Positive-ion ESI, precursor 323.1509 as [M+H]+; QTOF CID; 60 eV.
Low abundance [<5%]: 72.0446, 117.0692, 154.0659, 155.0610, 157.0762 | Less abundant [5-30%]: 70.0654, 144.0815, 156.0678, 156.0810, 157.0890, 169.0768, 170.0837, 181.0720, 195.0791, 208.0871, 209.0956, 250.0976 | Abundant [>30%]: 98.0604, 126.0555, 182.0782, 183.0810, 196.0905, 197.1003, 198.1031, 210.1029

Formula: C18H18N4O2
Smiles: c1(C)cc(C)cc2c(NCCN3C(=O)CCC3=O)c(C#N)cnc12
